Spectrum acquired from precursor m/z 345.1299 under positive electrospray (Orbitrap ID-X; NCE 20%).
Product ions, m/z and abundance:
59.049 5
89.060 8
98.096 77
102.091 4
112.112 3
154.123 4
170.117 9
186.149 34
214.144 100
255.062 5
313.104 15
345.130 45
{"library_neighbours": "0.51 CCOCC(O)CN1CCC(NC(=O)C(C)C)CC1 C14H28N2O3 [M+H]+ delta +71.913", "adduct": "[M+H]+", "formula": "C15H24N2O3S2", "precursor_ion": "C15H25N2O3S2+", "groups": "amide, methoxy, thioether, piperidine, thiazole", "smiles": "COCC(OC)C(=O)N1CCC(CSc2nc(C)cs2)CC1"}
